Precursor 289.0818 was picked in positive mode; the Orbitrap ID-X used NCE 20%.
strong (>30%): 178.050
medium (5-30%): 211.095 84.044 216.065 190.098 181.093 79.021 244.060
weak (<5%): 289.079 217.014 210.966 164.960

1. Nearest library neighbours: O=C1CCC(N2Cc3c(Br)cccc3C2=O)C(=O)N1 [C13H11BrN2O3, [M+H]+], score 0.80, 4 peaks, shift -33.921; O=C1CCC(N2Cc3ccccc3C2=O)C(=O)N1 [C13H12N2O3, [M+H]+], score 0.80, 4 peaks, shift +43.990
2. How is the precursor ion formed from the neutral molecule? [M+H]+
3. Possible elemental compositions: C14H12N2O5 (-0.3 ppm), C13H18FO2PS (-1.4 ppm), C11H13FN2O6 (-4.3 ppm), C15H8N6O (-5.0 ppm); 23 CHNOPSFCl formulas within 5 ppm
4. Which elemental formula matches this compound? C14H12N2O5
5. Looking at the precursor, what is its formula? C14H13N2O5+
6. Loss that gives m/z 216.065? C2H3NO2
7. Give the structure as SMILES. O=C1CCC(N2Cc3ccc(C(=O)O)cc3C2=O)C(=O)N1
